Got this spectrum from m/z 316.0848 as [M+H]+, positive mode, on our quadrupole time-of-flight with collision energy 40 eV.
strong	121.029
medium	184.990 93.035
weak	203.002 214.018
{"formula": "C13H17NO6S", "smiles": "CCC(C)N(CC(=O)O)S(=O)(=O)c1cccc2c1OCO2"}
